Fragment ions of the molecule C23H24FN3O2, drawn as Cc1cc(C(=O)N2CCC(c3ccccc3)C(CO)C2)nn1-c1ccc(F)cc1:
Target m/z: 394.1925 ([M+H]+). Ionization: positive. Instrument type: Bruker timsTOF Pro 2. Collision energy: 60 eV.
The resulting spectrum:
over 30% | 160.043,203.062
5 to 30% | 134.040,148.056,174.059
up to 5% | 107.030,121.045,128.050,133.033,136.056,155.061,173.051,175.067
